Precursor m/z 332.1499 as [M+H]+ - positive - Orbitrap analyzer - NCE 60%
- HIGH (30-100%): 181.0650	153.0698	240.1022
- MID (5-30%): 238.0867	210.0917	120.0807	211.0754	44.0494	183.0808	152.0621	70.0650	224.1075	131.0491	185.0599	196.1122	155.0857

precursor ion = C18H22NO5+
fragments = 240.1022 C15H14NO2+, 238.0867 C15H12NO2+, 181.0650 C13H9O+
diagnostic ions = 70.0650 = pyrrolinium (proline/pyrrolidine immonium)
formula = C18H21NO5
rdbe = 9
np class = Alkaloids / Tyrosine alkaloids
name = Tazettine
smiles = COC1C=CC23c4cc5c(cc4COC2(O)CN(C)C3C1)OCO5
